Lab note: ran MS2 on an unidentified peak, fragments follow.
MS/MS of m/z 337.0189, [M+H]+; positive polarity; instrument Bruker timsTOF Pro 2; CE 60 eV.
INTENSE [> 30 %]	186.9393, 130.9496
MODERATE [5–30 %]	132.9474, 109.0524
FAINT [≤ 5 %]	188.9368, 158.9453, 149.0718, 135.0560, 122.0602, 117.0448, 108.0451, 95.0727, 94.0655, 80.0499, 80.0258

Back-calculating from [M+H]+, 337.0189 - 1.0073 yields a neutral mass of 336.0116 Da.
Elemental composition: C14H13BrN2O3, +2.0 ppm, RDBE 9.
Which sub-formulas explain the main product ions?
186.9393 C6H4BrO2+, loss of C8H10N2O
130.9496 C4H4Br+, loss of C10H10N2O3
109.0524 C6H7NO+, loss of C8H7BrNO2
80.0499 C5H6N+, loss of C9H8BrNO3
80.0258 C5H4O+, loss of C9H10BrN2O2
Everything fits Cc1ccc2c(n1)OCCN2C(=O)c1cc(C)c(Br)o1, a C14H13BrN2O3 molecule.
